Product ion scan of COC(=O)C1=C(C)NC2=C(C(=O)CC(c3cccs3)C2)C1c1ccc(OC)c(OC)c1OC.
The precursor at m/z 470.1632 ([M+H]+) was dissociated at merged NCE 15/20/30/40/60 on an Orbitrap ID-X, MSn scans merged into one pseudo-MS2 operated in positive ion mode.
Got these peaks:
strong (>30%): 302.084 [C16H16NO3S+] 192.066 [C10H10NO3+]
medium (5-30%): 218.081 [C12H12NO3+] 164.071 [C9H10NO2+] 160.039 [C9H6NO2+] 149.047 [C8H7NO2+] 132.044 [C8H6NO+] 121.052 [C7H7NO+]
